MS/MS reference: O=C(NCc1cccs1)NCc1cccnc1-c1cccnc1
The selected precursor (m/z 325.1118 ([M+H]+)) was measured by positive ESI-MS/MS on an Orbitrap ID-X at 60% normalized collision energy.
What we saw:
(53.0386,0.02)  (91.0541,0.02)  (97.0105,1.00)[C5H5S+]  (169.0761,0.08)[C11H9N2+]  (212.0821,0.08)[C12H10N3O+]
